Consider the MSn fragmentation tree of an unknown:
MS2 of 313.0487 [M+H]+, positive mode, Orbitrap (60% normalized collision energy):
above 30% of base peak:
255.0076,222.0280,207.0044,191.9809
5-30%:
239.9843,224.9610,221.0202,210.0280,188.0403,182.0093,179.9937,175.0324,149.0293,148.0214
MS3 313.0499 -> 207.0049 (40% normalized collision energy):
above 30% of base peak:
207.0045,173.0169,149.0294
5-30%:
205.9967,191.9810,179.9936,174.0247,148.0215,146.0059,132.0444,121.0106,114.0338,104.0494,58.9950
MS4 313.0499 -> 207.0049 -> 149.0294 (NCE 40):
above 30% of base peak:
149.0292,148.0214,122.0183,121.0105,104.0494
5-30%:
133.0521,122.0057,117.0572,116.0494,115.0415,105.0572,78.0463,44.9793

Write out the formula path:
C13H17N2OS3+ -(C4H10OS)-> C9H7N2S2+
Formula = C13H16N2OS3
Smiles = CSc1nc(SC)c2c3c(sc2n1)COC(C)(C)C3
Name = 6,6-dimethyl-2,4-bis(methylsulfanyl)-5,8-dihydro-6H-pyrano[4',3':4,5]thieno[2,3-d]pyrimidine
